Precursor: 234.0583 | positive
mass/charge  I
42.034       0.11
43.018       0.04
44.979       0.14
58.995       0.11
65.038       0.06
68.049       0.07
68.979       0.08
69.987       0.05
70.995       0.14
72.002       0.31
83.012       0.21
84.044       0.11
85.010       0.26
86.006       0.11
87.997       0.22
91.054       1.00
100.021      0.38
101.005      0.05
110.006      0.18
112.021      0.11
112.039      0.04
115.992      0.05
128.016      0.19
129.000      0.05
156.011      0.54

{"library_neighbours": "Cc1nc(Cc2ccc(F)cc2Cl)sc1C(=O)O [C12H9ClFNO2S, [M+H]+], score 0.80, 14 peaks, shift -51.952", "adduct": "[M+H]+", "formula": "C12H11NO2S", "neutral_losses": "C6H6 (benzene) to 156.011", "diagnostic_ions": "91.054 = benzyl/tropylium", "smiles": "Cc1nc(Cc2ccccc2)sc1C(=O)O", "instrument": "Orbitrap ID-X", "collision_energy": "NCE 60%"}
